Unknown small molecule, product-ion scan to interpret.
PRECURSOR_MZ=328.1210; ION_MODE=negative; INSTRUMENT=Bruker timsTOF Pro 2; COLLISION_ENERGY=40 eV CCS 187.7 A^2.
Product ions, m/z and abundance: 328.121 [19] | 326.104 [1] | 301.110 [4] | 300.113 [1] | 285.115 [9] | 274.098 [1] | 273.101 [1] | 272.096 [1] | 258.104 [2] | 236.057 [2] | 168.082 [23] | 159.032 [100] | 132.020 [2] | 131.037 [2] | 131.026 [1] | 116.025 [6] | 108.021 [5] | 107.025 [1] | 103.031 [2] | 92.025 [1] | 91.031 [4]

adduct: [M-H]-
formula: C19H15N5O
groups: amide; benzene ring; pyridine
name: 5-(3-methylphenyl)-N-{[1,2,4]triazolo[4,3-a]pyridin-6-yl}pyridine-3-carboxamide
smiles: Cc1cccc(-c2cncc(C(=O)Nc3ccc4nncn4c3)c2)c1
